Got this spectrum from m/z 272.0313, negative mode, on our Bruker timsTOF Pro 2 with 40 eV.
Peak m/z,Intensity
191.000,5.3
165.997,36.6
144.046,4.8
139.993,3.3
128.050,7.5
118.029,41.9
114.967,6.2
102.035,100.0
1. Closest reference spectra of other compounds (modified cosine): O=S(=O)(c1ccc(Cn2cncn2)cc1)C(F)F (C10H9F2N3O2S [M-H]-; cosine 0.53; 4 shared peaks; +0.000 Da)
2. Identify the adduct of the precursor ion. [M-H]-
3. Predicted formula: C10H9F2N3O2S
4. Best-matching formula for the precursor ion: C10H8F2N3O2S-
5. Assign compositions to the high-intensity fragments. 191.000 C7H5F2O2S-; 114.967 CHF2O2S-
6. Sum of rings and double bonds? 7
7. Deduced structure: n1(Cc2ccc(S(=O)(=O)C(F)F)cc2)ccnn1
8. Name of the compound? 1-[(4-difluoromethanesulfonylphenyl)methyl]-1H-1,2,3-triazole
